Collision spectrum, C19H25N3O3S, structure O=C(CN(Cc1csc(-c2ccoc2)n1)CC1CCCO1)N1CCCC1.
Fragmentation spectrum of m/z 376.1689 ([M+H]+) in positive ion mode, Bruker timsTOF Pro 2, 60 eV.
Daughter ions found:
<masses>70.995 94.029 109.011 112.076 136.022 164.017</masses>
<heights>18.4 15.2 3.1 2.1 2.6 100.0</heights>
<ion>"" "" "" "C6H10NO+" "C7H6NS+" "C8H6NOS+"</ion>
CCS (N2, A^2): 187.0
